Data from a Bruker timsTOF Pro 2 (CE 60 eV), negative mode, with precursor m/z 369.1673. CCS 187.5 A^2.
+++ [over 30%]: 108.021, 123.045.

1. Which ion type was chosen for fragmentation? [M+HCOO]-
2. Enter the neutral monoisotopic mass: 324.1685
3. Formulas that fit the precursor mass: C16H30ClFOS (+0.3 ppm), C16H24N2O5 (+1.8 ppm), C14H21FN6O2 (-5.9 ppm), C15H25N4O2P (-7.5 ppm), C13H28N2O5S (-8.6 ppm); 33 CHNOPSFCl formulas within 10 ppm
4. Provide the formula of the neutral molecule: C16H24N2O5
5. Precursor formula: C17H25N2O7-
6. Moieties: alcohol, methoxy, urea, benzene ring, morpholine
7. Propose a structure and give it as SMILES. COc1cccc(OC(C)CNC(=O)N2CCOC(CO)C2)c1
